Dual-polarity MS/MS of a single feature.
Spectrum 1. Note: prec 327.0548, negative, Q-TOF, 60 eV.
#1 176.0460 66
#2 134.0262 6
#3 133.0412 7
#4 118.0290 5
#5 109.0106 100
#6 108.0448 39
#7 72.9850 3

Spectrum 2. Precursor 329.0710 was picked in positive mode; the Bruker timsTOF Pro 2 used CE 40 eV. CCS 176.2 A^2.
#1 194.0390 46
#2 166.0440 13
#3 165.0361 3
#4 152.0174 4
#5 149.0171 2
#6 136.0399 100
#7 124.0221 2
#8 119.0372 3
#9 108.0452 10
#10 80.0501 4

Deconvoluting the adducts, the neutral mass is 328.0621 from 327.0548 as [M-H]-, 328.0637 from 329.0710 as [M+H]+.
1. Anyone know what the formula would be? C15H12N4O3S
2. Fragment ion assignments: from the [M+H]+ precursor, 194.0390 C8H8N3OS+; 166.0440 C7H8N3S+; 136.0399 C7H6NO2+; 108.0452 C6H6NO+; 80.0501 C5H6N+
3. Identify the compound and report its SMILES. Cc1ccc(C(=O)Nc2nnc(C=Cc3ccco3)s2)c(=O)[nH]1
